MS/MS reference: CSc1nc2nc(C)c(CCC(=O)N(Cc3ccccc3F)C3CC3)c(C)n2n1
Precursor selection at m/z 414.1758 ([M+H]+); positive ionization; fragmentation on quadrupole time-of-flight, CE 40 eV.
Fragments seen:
strong (>30%): 207.0706 249.0811 414.1771
medium (5-30%): 109.0453 161.0827 164.0877 166.1033 175.0985 202.0854 203.0932 209.0497 221.0858 222.0937
weak (<5%): 209.0738 251.0805 258.1355 263.0963 290.1072 317.0865
